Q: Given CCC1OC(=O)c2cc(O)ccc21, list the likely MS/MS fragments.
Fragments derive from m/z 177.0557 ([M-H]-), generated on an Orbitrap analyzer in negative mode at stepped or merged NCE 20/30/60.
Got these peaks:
(131.0499,7)
(132.0579,11)
(133.0656,100)
(177.0556,43)
